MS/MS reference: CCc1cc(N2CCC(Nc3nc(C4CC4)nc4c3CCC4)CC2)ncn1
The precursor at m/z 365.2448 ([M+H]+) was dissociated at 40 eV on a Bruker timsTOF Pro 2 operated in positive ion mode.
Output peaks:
mz = np.array([109.0761, 136.0873, 159.0924, 162.1025, 176.1188, 178.1344, 188.1186, 190.1344, 242.1652, 365.2445])
rel_int = np.array([24, 999, 30, 151, 342, 34, 232, 718, 29, 430])
ion = ["C6H9N2+", "C7H10N3+", "C10H11N2+", "C9H12N3+", "C10H14N3+", "C10H16N3+", "C11H14N3+", "C11H16N3+", "C15H20N3+", "C21H29N6+"]
